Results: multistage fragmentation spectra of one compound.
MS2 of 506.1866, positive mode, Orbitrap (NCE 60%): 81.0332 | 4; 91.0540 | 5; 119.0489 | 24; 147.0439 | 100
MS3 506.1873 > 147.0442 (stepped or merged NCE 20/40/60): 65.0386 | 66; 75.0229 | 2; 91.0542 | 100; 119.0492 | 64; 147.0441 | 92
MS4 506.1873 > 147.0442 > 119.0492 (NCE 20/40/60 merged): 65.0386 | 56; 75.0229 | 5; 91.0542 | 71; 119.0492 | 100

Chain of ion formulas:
C21H32NO13+ -(C12H25NO11)-> C9H7O2+ -(CO)-> C8H7O+
1. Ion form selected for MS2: [M+NH4]+
2. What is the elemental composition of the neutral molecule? C21H28O13
3. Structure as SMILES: O=C(C=Cc1ccc(O)cc1)OCC1OC(O)C(OC2OC(CO)C(O)C(O)C2O)C(O)C1O
